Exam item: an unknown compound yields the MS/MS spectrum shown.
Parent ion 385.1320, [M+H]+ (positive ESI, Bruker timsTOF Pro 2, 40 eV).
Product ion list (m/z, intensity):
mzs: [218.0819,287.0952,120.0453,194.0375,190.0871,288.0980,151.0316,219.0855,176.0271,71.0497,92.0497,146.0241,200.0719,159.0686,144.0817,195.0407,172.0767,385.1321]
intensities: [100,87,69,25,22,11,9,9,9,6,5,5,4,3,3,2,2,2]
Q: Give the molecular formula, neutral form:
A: C21H21ClN2O3
Q: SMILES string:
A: C1c2ccc(Cl)cc2CCN1C(=O)c1cccc(NC(=O)C2CCCO2)c1
Q: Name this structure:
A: N-[3-(6-chloro-1,2,3,4-tetrahydroisoquinoline-2-carbonyl)phenyl]oxolane-2-carboxamide
